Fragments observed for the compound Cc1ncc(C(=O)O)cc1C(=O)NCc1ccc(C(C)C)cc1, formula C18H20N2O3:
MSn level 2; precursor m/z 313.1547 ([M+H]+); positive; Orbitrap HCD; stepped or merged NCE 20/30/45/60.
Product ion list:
major [>30%]: 105.0695 133.1009 136.0390 164.0341 166.0497 313.1555. moderate [5-30%]: 79.0539 80.0491 82.0647 91.0538 92.0491 96.0805 108.0440 118.0772 128.1069 131.0853 146.1174 148.1118.
